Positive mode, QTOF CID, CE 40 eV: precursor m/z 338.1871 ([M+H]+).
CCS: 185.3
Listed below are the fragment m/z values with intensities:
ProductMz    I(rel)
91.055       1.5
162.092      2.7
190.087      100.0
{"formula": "C20H23N3O2", "precursor_ion": "C20H24N3O2+", "fragments": "190.087 C11H12NO2+", "rdbe": "11", "smiles": "O=C(c1ccc(N2CCOCC2)cc1)N(Cc1ccccn1)C1CC1", "name": "N-cyclopropyl-4-(morpholin-4-yl)-N-[(pyridin-2-yl)methyl]benzamide"}
